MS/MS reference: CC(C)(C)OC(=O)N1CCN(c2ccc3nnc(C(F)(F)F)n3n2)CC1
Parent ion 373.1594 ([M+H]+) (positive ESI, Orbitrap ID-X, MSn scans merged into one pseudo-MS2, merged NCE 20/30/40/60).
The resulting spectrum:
317.0967 100 C11H12F3N6O2+
273.1071 84 C10H12F3N6+
56.0494 36 C3H6N+
373.1592 31 C15H20F3N6O2+
85.0758 15 C4H9N2+
189.0381 9 C6H4F3N4+
136.0868 8
141.0258 7
187.0425 7
126.0912 5 C7H12NO+
58.0650 5 C3H8N+
